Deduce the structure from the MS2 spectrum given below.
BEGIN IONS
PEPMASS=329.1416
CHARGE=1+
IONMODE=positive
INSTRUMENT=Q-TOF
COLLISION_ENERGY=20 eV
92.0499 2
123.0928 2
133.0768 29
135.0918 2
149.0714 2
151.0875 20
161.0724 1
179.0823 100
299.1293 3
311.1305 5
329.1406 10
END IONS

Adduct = [M+H]+
Formula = C17H17FN4O2
Smiles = Cn1cc(C(=O)NCc2cc(C#N)ccc2F)c(C2CCOC2)n1
